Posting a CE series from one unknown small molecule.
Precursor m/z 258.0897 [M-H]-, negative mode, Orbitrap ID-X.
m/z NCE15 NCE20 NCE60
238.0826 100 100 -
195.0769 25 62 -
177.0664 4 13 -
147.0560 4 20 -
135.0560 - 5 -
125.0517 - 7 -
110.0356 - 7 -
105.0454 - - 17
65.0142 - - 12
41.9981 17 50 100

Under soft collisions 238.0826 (C10H12N3O4-) leads; under hard collisions 41.9981 (CNO-) leads.
{"fragments": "238.0826 C10H12N3O4-, 195.0769 C9H11N2O3-, 177.0664 C9H9N2O2-, 65.0142 C3HN2-, 41.9981 CNO-", "formula": "C10H14FN3O4", "smiles": "CC1(F)C(O)C(CO)OC1n1ccc(N)nc1=O"}
